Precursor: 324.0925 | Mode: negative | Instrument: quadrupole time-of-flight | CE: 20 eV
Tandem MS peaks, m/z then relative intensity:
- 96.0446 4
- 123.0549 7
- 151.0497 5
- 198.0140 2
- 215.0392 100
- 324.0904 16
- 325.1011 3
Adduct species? [M-H]-. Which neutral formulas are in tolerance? C15H17ClFN3O2 (+1.4 ppm), C10H17ClF5N3O (+5.4 ppm), C9H19ClF3N3O4 (-5.7 ppm), C9H17F5N3O2P (+5.9 ppm), C8H14ClF2N9O (+6.1 ppm); 54 CHNOPSFCl formulas within 10 ppm. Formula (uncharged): C15H17ClFN3O2. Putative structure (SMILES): Cc1noc(C)c1CNC(=O)NC(C)c1ccc(F)c(Cl)c1.
